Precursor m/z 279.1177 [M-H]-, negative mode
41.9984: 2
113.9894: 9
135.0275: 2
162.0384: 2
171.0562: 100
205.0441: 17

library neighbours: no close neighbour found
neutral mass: 280.1245
candidate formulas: C14H20N2O2S (+1.5 ppm), C11H21FN2O3S (-2.6 ppm), C13H22ClFO3 (+2.9 ppm), C19H17FO (-4.9 ppm); 13 CHNOPSFCl formulas within 5 ppm
formula: C14H20N2O2S
diagnostic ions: 41.9984 = cyanate
groups: carbamate, benzene ring
smiles: CC(C)(C)OC(=O)NC(Cc1ccccc1)C(N)=S
instrument: Orbitrap ID-X
collision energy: NCE 20%
